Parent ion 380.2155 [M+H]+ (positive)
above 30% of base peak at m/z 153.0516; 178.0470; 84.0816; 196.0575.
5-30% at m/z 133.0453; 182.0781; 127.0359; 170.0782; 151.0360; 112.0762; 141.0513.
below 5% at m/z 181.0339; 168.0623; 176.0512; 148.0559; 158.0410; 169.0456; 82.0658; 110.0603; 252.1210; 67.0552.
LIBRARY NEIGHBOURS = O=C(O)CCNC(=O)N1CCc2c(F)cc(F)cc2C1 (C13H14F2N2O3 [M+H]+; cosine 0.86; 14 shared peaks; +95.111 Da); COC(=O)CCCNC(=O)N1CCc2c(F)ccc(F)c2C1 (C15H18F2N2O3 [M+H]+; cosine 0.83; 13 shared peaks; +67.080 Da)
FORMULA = C20H27F2N3O2
PRECURSOR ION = C20H28F2N3O2+
FRAGMENTS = 178.0470 C10H6F2N+; 153.0516 C9H7F2+; 84.0816 C5H10N+
RDBE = 8
SMILES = CC(C)CNC(=O)N1CCCC(C(=O)N2CCc3c(F)cc(F)cc3C2)C1
INSTRUMENT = Bruker timsTOF Pro 2
COLLISION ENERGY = 60 eV
CCS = 194.6
